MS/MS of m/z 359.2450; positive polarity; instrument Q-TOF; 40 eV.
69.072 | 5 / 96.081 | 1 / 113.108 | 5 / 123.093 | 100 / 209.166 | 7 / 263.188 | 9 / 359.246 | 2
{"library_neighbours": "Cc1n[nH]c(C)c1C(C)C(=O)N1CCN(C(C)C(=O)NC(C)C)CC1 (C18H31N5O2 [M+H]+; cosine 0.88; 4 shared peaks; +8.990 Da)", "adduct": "[M+H]+", "candidate_formulas": "C20H30N4O2 (+2.4 ppm), C20H38OS2 (+3.7 ppm), C15H30F4N4O (+6.0 ppm), C19H34O6 (+6.1 ppm), C13H27FN10O (+6.7 ppm); 24 CHNOPSFCl formulas within 10 ppm", "formula": "C20H30N4O2", "smiles": "Cc1n[nH]c(C)c1C(C)C(=O)N1CC2CCC(C1)N2C(=O)C1(C)CCC1"}
